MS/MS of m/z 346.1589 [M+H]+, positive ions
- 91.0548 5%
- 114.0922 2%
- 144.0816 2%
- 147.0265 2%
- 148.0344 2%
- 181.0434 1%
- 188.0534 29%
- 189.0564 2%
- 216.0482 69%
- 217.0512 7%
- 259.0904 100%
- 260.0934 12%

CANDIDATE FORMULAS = C26H19N (-0.4 ppm), C13H26F3N3S2 (-1.2 ppm), C18H23N3O2S (+1.5 ppm), C16H28NO3PS (-3.3 ppm), C10H22ClF2N7O2 (+7.1 ppm); 58 CHNOPSFCl formulas within 10 ppm
FORMULA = C18H23N3O2S
FRAGMENTS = 259.0904 C14H15N2OS+; 216.0482 C12H10NOS+; 188.0534 C11H10NS+
DIAGNOSTIC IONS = 91.0548 = benzyl/tropylium
SMILES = Cc1nc(Cc2ccccc2)sc1C(=O)NCCN1CCOCC1
NAME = 2-benzyl-4-methyl-N-[2-(morpholin-4-yl)ethyl]-1,3-thiazole-5-carboxamide
INSTRUMENT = Bruker timsTOF Pro 2
COLLISION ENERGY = 40 eV
CCS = 189.9
